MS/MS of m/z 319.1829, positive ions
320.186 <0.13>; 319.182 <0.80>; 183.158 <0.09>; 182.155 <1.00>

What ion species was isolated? [M+H]+. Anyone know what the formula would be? C18H23FN2O2. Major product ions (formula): 182.155 C11H20NO+. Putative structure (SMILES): Fc1ccc2nc(CN3CCCC(CC4CCOC4)C3)oc2c1. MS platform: Bruker timsTOF Pro 2. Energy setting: 20 eV. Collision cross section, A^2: 178.3.
